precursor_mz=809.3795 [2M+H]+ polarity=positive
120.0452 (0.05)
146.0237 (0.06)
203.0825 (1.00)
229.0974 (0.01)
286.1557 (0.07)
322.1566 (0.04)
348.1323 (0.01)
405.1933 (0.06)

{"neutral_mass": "404.1848", "formula": "C23H24N4O3", "fragments": "286.1557 C16H20N3O2+; 203.0825 C11H11N2O2+; 146.0237 C8H4NO2+", "rdbe": "14", "smiles": "O=C(Nc1cccc(C(=O)N2CCCCC2c2nc3ccccc3o2)c1)NC1CC1", "instrument": "Bruker timsTOF Pro 2", "collision_energy": "60 eV", "ccs": "284.8"}
